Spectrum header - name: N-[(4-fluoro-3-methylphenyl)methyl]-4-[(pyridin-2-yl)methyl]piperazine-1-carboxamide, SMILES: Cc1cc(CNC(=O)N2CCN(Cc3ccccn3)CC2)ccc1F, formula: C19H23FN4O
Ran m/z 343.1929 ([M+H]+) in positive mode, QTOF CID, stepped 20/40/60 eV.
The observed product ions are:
m/z,Abund %,annotation
178.135,100,
135.092,10,
99.092,8,C5H11N2+
123.061,7,C8H8F+
92.050,6,C6H6N+
343.194,3,C19H24FN4O+
176.119,2,
Ion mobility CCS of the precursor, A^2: 170.6
